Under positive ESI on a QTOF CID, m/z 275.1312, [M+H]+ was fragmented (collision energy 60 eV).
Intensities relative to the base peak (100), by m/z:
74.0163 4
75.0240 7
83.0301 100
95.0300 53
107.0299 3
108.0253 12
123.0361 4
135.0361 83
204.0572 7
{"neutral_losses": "C4H9N (pyrrolidine) to 204.0572", "formula": "C14H15FN4O", "smiles": "Cc1nc(C(=O)N2CCCC2)nn1-c1ccc(F)cc1"}
